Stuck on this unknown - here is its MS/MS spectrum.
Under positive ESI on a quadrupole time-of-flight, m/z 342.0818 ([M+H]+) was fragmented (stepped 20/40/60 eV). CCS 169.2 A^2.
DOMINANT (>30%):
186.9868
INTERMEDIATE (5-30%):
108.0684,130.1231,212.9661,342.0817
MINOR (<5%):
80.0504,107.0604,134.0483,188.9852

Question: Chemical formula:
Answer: C14H20BrN3O2
Question: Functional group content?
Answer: urea; pyridine; aryl bromide
Question: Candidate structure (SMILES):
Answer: Cc1nccc(NC(=O)NCC2(C)CCCCO2)c1Br
